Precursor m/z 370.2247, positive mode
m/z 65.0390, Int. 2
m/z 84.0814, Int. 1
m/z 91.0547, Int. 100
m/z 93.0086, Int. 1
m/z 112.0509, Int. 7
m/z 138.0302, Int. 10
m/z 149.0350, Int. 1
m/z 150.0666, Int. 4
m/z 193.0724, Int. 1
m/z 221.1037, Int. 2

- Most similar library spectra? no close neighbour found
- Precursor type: [M+H]+
- Which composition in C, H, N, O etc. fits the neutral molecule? C20H27N5O2
- Motif-indicating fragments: 91.0547 = benzyl/tropylium
- Proposed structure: CCOc1cc(NC2CCN(C(=O)N(C)Cc3ccccc3)CC2)ncn1
- Proper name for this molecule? N-benzyl-4-[(6-ethoxypyrimidin-4-yl)amino]-N-methylpiperidine-1-carboxamide
- Instrument: Bruker timsTOF Pro 2
- Collision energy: 60 eV
- Collision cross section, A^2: 186.3
